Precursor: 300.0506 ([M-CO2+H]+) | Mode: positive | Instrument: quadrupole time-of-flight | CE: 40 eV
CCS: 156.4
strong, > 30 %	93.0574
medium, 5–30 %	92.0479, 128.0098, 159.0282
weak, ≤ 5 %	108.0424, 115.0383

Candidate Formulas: C14H11F2NO5S (+1.6 ppm), C11H18ClNO5S2 (+4.8 ppm), C12H8F3N5O2S (-5.6 ppm), C13H14Cl2F3NO2 (-6.5 ppm); 106 CHNOPSFCl formulas within 10 ppm
Formula: C14H11F2NO5S
Rdbe: 9
Smiles: COc1cc(F)cc(F)c1S(=O)(=O)Nc1ccc(C(=O)O)cc1
Name: 4-(2,4-difluoro-6-methoxybenzenesulfonamido)benzoic acid
